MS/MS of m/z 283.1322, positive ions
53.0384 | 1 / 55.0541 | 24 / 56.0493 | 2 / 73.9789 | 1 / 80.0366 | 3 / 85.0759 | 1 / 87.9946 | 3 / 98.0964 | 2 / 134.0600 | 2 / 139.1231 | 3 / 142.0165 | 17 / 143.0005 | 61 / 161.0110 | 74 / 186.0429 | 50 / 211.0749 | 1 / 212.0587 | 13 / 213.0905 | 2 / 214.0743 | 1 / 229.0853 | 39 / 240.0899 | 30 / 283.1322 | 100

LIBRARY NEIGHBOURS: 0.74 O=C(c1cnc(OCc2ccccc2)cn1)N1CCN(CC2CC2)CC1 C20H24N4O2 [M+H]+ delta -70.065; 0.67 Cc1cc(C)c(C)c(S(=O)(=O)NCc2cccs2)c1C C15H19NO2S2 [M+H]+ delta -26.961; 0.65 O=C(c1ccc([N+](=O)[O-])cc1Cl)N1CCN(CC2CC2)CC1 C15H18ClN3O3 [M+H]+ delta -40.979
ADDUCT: [M+H]+
CANDIDATE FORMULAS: C10H22N2O5S (-0.1 ppm), C13H19ClN4O (+0.7 ppm), C13H27ClS2 (+2.3 ppm); 13 CHNOPSFCl formulas within 5 ppm
FORMULA: C13H19ClN4O
PRECURSOR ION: C13H20ClN4O+
FRAGMENTS: 240.0899 C11H15ClN3O+, 229.0853 C9H14ClN4O+, 186.0429 C7H9ClN3O+, 143.0005 C5H4ClN2O+, 55.0541 C4H7+
INSTRUMENT: Orbitrap ID-X
COLLISION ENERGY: stepped or merged NCE 20/30/60
